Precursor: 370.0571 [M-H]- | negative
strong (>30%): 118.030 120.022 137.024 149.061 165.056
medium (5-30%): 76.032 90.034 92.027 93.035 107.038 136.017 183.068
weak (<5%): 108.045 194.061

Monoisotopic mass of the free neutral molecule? 371.0639. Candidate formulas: C16H15F2NO5S (+1.3 ppm), C13H20Cl2FN3O2S (+1.7 ppm), C16H10FN5O5 (-6.0 ppm); 144 CHNOPSFCl formulas within 10 ppm. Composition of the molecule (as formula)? C16H15F2NO5S. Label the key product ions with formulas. 149.061 C9H9O2-, 120.022 C7H4O2-, 118.030 C7H4NO-, 107.038 C6H5NO-, 93.035 C6H5O-, 92.027 C6H4O-, 90.034 C6H4N-, 76.032 C6H4-. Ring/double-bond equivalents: 9. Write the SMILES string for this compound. CCOC(=O)c1ccc(S(=O)(=O)Nc2ccccc2OC(F)F)cc1. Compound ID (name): ethyl 4-{[2-(difluoromethoxy)phenyl]sulfamoyl}benzoate. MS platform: Bruker timsTOF Pro 2. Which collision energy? 60 eV. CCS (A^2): 182.6.
